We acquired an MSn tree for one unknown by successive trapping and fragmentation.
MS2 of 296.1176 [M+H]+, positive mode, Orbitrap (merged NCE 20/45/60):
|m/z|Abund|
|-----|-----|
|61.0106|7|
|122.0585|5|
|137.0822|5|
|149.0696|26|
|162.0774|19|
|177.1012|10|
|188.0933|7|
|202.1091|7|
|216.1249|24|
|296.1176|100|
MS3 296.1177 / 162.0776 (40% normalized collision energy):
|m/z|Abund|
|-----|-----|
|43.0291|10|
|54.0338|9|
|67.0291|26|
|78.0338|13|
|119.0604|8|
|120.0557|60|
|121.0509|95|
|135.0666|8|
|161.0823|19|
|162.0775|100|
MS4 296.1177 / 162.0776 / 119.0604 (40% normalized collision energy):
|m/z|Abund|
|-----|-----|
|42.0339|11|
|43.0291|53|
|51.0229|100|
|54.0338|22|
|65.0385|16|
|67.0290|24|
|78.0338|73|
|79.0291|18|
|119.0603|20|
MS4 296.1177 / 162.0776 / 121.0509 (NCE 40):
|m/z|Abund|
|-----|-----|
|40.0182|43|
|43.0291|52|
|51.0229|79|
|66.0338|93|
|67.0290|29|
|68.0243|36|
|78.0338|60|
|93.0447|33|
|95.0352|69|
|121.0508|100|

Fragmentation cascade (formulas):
C12H18N5O2S+, minus C5H10O2S gives C7H8N5+, minus HN3 gives C7H7N2+
C12H18N5O2S+, minus C5H10O2S gives C7H8N5+, minus C2H3N gives C5H5N4+
What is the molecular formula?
C12H17N5O2S
Give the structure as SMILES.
CCCc1cc(N2CC(S(C)(=O)=O)C2)n2ncnc2n1
